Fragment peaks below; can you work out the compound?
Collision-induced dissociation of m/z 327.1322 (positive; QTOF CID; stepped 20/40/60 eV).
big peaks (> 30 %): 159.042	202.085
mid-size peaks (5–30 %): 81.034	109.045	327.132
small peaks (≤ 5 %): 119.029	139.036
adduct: [M+H]+
neutral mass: 326.1242
precursor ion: C16H18F3N2O2+
fragments: 202.085 C10H11F3N+, 159.042 C8H6F3+, 81.034 C5H5O+
formula: C16H17F3N2O2
rdbe: 8
groups: amide; tertiary amine; benzene ring; furan; trifluoromethyl
smiles: CN(CC(=O)NCc1ccco1)Cc1ccc(C(F)(F)F)cc1
